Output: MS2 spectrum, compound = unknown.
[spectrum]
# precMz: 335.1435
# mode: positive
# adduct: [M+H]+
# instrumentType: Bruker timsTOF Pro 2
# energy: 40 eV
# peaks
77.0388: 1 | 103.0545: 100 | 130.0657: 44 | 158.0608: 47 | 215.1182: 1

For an [M+H]+ ion, the uncharged species has mass 335.1435 - 1.0073 = 334.1362 Da.
The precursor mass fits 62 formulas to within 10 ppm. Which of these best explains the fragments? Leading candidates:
C17H20ClFN4 +0.5 ppm, 100%
C12H17F3N6O2 -0.9 ppm, 100%
C15H16F2N6O +2.6 ppm, 100%
C17H22N2O3S +3.3 ppm, 100%
Fragments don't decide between C17H22N2O3S and C17H20ClFN4 here. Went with C17H22N2O3S (+3.3 ppm, RDBE 8).
My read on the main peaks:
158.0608 C10H8NO+, loss of C7H15NO2S
130.0657 C9H8N+, loss of C8H15NO3S
Substructures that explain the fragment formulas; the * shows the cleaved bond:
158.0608 *Cc1coc(-c2ccccc2)n1
Formula C17H22N2O3S - structure C=CCN(Cc1coc(-c2ccccc2)n1)S(=O)(=O)C(C)(C)C.
